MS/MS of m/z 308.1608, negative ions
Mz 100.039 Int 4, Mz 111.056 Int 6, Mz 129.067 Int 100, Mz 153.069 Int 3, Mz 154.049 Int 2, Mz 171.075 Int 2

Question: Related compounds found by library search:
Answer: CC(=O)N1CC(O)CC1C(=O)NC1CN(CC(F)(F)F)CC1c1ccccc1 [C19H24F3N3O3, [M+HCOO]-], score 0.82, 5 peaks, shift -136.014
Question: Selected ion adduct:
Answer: [M-H]-
Question: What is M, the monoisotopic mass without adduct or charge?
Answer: 309.1689
Question: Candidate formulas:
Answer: C15H23N3O4 (-2.5 ppm), C18H25ClFN (+6.9 ppm), C13H28FN3S2 (-9.0 ppm), C16H21F2N3O (+9.1 ppm); 20 CHNOPSFCl formulas within 10 ppm
Question: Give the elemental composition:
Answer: C15H23N3O4
Question: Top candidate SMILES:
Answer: CCc1noc(CC)c1CNC(=O)C1CC(O)CN1C(C)=O
Question: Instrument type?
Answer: Bruker timsTOF Pro 2
Question: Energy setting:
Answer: 40 eV
Question: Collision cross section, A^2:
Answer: 182.6
